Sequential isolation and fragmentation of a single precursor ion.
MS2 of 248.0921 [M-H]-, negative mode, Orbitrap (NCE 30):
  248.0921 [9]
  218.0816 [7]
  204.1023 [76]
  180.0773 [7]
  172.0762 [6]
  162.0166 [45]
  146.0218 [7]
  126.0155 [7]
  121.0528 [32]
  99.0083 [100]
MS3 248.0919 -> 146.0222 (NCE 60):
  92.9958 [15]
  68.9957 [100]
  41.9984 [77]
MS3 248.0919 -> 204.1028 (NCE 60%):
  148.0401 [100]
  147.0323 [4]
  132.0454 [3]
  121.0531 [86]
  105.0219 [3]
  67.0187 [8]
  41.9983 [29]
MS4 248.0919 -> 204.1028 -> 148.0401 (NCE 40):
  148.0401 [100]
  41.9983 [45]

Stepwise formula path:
C13H14NO4- -(CO2)-> C12H14NO2- -(C4H8)-> C8H6NO2-
What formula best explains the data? C13H15NO4. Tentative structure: COc1ccc(C)cc1N1CC(C(=O)O)CC1=O.
